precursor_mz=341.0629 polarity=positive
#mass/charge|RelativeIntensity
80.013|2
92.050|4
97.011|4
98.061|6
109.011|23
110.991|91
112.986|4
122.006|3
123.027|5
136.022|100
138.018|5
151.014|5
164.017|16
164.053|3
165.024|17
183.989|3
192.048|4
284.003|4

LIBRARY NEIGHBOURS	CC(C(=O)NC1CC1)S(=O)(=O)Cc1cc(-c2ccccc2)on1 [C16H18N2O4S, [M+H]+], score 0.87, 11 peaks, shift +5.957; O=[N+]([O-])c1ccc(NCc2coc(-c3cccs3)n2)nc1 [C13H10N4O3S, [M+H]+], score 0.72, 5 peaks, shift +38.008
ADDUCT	[M+H]+
NEUTRAL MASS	340.0551
FORMULA	C14H16N2O4S2
FRAGMENTS	284.003 C11H10NO4S2+, 183.989 C7H6NOS2+, 165.024 C8H7NOS+, 164.017 C8H6NOS+, 136.022 C7H6NS+, 98.061 C5H8NO+, 92.050 C6H6N+
SMILES	CC(C(=O)NC1CC1)S(=O)(=O)Cc1cc(-c2cccs2)on1
INSTRUMENT	Bruker timsTOF Pro 2
COLLISION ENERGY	40 eV
CCS	177.0
